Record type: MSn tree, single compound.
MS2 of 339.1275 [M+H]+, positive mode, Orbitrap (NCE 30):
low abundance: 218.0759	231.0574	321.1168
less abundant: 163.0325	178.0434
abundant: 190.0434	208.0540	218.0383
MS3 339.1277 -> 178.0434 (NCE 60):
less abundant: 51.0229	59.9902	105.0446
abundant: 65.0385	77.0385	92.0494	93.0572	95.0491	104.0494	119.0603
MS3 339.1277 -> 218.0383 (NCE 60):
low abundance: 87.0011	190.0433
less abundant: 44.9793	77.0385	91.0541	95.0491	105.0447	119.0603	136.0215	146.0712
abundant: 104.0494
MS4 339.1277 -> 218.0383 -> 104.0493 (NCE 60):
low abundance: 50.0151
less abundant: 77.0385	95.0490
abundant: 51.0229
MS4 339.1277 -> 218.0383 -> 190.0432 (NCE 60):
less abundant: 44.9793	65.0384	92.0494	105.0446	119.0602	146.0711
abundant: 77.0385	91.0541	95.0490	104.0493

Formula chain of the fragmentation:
C18H19N4OS+ -(C10H11NO)-> C8H8N3S+
C18H19N4OS+ -(C8H11N)-> C10H8N3OS+ -(C3H2N2OS)-> C7H6N+
C18H19N4OS+ -(C8H11N)-> C10H8N3OS+ -(CO)-> C9H8N3S+
Which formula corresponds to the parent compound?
C18H18N4OS
Best-matching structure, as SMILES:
c1ccccc1-n1ncnc1SCC(=O)Nc1cccc(CC)c1
Any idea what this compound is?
N-(3-ethylphenyl)-2-[(1-phenyl-1H-1,2,4-triazol-5-yl)sulfanyl]acetamide
